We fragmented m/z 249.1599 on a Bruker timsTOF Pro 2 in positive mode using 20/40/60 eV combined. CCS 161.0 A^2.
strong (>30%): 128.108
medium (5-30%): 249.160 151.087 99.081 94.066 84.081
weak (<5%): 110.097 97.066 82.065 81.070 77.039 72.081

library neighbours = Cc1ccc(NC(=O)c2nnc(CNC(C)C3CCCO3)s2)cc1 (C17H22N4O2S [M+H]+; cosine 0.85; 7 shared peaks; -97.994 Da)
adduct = [M+H]+
formula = C14H20N2O2
fragments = 128.108 C7H14NO+, 99.081 C6H11O+, 84.081 C5H10N+
groups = amide; secondary amine; benzene ring
smiles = CC(NCC(=O)Nc1ccccc1)C1CCCO1
